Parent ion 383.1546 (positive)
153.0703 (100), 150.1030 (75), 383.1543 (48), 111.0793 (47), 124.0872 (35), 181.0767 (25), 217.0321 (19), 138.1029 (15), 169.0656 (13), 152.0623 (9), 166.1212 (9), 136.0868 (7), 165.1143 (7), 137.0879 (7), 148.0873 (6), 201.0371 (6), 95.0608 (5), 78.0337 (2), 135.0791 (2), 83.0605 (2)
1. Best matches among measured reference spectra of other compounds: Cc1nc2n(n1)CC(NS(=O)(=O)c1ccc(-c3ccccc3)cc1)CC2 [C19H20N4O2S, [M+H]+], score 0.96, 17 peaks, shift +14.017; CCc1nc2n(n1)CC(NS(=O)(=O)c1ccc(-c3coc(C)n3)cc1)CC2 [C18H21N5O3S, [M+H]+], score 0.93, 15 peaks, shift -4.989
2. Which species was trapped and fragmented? [M+H]+
3. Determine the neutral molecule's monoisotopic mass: 382.1463
4. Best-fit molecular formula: C20H22N4O2S
5. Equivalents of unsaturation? 12
6. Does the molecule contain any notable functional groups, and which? sulfonamide; benzene ring
7. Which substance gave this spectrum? N-{2-ethyl-5H,6H,7H,8H-[1,2,4]triazolo[1,5-a]pyridin-6-yl}-[1,1'-biphenyl]-4-sulfonamide
8. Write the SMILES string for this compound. CCc1nc2n(n1)CC(NS(=O)(=O)c1ccc(-c3ccccc3)cc1)CC2
9. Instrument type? Bruker timsTOF Pro 2
10. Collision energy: 40 eV
11. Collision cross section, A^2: 198.2
